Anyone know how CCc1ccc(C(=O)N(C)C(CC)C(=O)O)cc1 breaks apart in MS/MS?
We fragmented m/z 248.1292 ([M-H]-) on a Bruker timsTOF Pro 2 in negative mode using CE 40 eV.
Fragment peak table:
**STRONG (30-100%)** 105.0714 [C8H9-]
**MEDIUM (5-30%)** 158.0587, 161.0983 [C11H13O-], 172.0772 [C11H10NO-], 159.0708 [C10H9NO-], 202.1248 [C13H16NO-]
**WEAK (0-5%)** 173.0856 [C11H11NO-], 162.0917 [C10H12NO-], 131.0493 [C9H7O-], 98.0604 [C5H8NO-]
